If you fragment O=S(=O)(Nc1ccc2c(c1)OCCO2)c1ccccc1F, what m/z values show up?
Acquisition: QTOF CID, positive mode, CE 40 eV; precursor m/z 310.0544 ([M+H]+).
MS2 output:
79.0193 (7), 80.0146 (19), 94.0630 (10), 94.0668 (7), 95.0371 (11), 106.0296 (22), 150.0547 (100), 151.0640 (9)
